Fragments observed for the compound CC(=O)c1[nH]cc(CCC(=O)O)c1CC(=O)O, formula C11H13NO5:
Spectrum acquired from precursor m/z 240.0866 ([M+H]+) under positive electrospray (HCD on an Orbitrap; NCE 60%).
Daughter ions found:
S [>30%] | 134.060 [C8H8NO+], 106.065 [C7H8N+], 110.060 [C6H8NO+]
M [5-30%] | 79.054, 43.018 [C2H3O+], 152.071 [C8H10NO2+], 82.065 [C5H8N+], 148.076 [C9H10NO+]
